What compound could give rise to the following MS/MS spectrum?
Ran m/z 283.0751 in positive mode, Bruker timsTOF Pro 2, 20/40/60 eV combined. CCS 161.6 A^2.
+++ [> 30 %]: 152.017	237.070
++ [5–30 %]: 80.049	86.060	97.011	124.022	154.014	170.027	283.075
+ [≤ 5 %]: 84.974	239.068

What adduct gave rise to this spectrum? [M+H]+. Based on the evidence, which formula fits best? C12H14N2O4S. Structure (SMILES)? s1cc(C(=O)N2CCOCC2C(=O)O)nc1C1CC1.
